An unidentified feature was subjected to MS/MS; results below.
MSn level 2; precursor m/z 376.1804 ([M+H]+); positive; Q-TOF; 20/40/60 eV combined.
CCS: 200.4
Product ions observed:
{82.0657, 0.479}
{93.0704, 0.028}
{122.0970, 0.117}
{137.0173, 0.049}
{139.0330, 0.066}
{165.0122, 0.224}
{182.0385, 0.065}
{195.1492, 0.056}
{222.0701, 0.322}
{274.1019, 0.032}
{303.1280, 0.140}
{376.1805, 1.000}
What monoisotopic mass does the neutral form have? 375.1729. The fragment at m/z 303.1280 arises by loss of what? C3H7NO. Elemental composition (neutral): C18H25N5O2S. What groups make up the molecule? amide, tertiary amine, piperidine, pyrrolidine, imidazole, thiazole. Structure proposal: C1CC2CC(NC(=O)c3cn4cc(C)nc4s3)CC1N2CC(=O)N(C)C.
